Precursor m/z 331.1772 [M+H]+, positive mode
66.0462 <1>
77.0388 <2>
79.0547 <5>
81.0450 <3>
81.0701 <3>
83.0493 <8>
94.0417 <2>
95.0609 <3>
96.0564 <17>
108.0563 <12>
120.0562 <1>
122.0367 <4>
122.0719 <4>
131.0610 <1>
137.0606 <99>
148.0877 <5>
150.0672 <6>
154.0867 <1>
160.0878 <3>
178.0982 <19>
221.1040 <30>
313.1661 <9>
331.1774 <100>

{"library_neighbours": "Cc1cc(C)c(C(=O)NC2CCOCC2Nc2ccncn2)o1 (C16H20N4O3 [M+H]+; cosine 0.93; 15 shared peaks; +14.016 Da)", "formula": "C17H22N4O3", "precursor_ion": "C17H23N4O3+", "fragments": "221.1040 C10H13N4O2+; 178.0982 C9H12N3O+; 137.0606 C8H9O2+", "groups": "amide; furan; pyrimidine", "smiles": "c1cc(NC2COCCC2NC(=O)c2oc(CC)cc2C)ncn1", "instrument": "Bruker timsTOF Pro 2", "collision_energy": "stepped 20/40/60 eV", "ccs": "187.1"}
